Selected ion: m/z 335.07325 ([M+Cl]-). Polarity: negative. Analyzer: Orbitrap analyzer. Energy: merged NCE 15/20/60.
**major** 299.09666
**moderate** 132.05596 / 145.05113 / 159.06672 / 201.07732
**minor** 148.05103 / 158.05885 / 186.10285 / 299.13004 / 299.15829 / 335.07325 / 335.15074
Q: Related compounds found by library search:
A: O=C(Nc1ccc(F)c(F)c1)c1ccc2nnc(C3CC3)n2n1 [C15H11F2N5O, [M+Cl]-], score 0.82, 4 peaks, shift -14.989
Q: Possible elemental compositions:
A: C15H16N4OS (-2.1 ppm), C12H22F2O2S2 (+3.1 ppm), C16H22Cl2O (-3.1 ppm); 19 CHNOPSFCl formulas within 5 ppm
Q: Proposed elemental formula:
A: C15H16N4OS
Q: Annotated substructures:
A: alcohol, pyridine, thiophene, pyrimidine
Q: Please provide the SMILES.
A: CC(O)(CNc1ncnc2cnccc12)Cc1ccsc1
